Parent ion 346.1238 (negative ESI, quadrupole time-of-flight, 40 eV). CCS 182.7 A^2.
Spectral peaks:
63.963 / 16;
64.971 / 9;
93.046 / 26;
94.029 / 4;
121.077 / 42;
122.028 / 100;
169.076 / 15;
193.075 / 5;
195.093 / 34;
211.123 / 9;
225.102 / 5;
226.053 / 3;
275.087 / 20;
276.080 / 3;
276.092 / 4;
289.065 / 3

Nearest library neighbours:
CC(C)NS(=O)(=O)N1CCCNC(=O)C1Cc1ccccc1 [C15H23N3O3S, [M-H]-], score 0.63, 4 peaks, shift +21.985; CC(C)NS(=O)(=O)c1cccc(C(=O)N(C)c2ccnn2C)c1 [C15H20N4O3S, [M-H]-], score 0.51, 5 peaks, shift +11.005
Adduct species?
[M-H]-
Enter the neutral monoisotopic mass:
347.1304
Suggest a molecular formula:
C17H21N3O3S
Identify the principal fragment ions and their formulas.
195.093 C13H11N2-, 193.075 C13H9N2-, 169.076 C11H9N2-, 122.028 C3H8NO2S-, 121.077 C7H9N2-, 93.046 C5H5N2-, 64.971 HO2S-, 63.963 O2S-
Give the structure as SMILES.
CCN(C(=O)c1cccc(S(=O)(=O)NC(C)C)c1)c1ccncc1
